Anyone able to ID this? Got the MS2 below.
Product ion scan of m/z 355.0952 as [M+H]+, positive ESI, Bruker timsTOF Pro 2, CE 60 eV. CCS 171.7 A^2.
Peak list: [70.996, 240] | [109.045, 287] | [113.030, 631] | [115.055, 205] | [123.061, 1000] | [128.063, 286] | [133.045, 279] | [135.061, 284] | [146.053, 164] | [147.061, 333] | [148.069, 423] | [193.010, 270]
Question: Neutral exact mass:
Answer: 354.0872
Question: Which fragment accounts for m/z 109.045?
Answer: C7H6F+
Question: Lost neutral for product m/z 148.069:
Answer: C6H11N2O2S2
Question: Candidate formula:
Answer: C16H19FN2O2S2
Question: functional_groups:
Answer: sulfonamide, benzene ring, pyrrolidine, thiazole, aryl fluoride
Question: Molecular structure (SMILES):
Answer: Cc1nc(C)c(S(=O)(=O)N2CCCC2c2ccc(F)cc2C)s1
